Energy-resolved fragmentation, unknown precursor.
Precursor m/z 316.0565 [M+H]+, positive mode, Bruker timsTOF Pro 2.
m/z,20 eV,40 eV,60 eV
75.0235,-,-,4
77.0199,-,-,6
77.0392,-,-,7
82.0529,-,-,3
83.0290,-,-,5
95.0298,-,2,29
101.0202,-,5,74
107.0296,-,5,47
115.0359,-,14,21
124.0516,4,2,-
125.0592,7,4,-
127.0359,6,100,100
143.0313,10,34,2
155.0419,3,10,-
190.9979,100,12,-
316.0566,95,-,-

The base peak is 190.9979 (C7H5F2O2S+) when the collision energy is low and 127.0359 (C7H5F2+) when it is high.
FRAGMENTS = 190.9979 C7H5F2O2S+, 127.0359 C7H5F2+, 115.0359 C6H5F2+, 107.0296 C7H4F+
FORMULA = C12H11F2N3O3S
NAME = N-(5-cyclopropyl-1,3,4-oxadiazol-2-yl)-2,5-difluoro-4-methylbenzene-1-sulfonamide
SMILES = n1nc(C2CC2)oc1NS(=O)(=O)c1cc(F)c(C)cc1F
